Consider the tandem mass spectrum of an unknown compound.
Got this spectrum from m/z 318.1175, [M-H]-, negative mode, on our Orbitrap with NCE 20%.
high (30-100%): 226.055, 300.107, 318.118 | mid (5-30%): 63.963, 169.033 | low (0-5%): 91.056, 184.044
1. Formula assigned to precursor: C17H20NO3S-
2. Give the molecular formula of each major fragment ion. 300.107 C17H18NO2S-; 226.055 C10H12NO3S-; 184.044 C8H10NO2S-; 169.033 C8H9O2S-; 63.963 O2S-
3. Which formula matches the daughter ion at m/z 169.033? C8H9O2S-
4. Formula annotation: C17H21NO3S
5. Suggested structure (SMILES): Cc1cccc(CS(=O)(=O)NCC(O)Cc2ccccc2)c1
